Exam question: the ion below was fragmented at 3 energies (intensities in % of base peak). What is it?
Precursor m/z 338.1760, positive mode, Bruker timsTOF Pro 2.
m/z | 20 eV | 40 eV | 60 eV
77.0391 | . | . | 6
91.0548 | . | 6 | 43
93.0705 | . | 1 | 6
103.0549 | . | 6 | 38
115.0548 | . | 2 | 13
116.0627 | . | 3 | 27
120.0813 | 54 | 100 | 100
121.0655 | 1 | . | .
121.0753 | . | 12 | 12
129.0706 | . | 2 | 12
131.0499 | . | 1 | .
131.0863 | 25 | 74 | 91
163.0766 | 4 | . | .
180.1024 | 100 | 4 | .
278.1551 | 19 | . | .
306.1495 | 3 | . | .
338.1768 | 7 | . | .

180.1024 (C10H14NO2+) dominates at low energy and 120.0813 (C8H10N+) at high energy.
adduct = [M+H]+
formula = C21H23NO3
name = methyl (2S)-2-[2-(2,3-dihydro-1H-inden-5-yl)acetamido]-3-phenylpropanoate
smiles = COC(=O)C(Cc1ccccc1)NC(=O)Cc1ccc2c(c1)CCC2
